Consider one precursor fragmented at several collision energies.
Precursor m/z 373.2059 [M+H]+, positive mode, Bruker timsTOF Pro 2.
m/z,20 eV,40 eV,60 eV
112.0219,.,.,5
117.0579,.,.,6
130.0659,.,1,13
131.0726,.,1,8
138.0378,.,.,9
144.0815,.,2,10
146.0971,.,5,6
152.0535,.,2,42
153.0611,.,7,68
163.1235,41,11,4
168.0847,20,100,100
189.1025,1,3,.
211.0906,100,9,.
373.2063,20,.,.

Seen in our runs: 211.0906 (C10H15N2OS+) tops the low-energy scan, 168.0847 (C9H14NS+) tops the high-energy scan.
Assign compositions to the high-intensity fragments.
211.0906 C10H15N2OS+, 168.0847 C9H14NS+, 163.1235 C10H15N2+, 153.0611 C8H11NS+, 152.0535 C8H10NS+, 144.0815 C10H10N+, 130.0659 C9H8N+
Give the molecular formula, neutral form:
C20H28N4OS
SMILES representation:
CC(NC(=O)N1CCC(c2ccncc2)CC1)c1nc(C(C)(C)C)cs1
